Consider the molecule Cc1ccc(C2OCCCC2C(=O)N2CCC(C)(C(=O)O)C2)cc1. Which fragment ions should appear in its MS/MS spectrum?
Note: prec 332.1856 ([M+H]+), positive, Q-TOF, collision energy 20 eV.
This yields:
# over 30%
332.187 [C19H26NO4+], 156.066 [C7H10NO3+]
# 5 to 30%
203.107 [C13H15O2+], 130.087 [C6H12NO2+], 128.071 [C6H10NO2+], 159.081 [C11H11O+], 232.134 [C14H18NO2+]
# up to 5%
185.097 [C13H13O+], 159.117 [C12H15+], 175.112 [C12H15O+], 314.176 [C19H24NO3+], 147.081 [C10H11O+], 84.082 [C5H10N+], 143.086 [C11H11+]
Ion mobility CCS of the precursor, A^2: 180.7
